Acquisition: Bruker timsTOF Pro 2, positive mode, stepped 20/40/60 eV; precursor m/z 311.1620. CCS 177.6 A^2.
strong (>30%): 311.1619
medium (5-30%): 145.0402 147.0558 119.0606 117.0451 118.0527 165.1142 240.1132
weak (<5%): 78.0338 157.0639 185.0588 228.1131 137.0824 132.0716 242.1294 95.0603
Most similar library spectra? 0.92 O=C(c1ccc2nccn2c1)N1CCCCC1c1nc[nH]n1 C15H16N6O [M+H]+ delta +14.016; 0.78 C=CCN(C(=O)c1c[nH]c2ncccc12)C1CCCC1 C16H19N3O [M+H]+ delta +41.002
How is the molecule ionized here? [M+H]+
Formula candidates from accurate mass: C16H18N6O (+1.7 ppm), C14H23N4O2P (-3.7 ppm), C21H20F2 (+4.6 ppm), C10H20F2N6O3 (-5.7 ppm), C13H24F2N2O2S (+6.7 ppm); 32 CHNOPSFCl formulas within 10 ppm
Candidate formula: C16H18N6O
2D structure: Cc1nc(C2CCCCN2C(=O)c2ccc3nccn3c2)n[nH]1
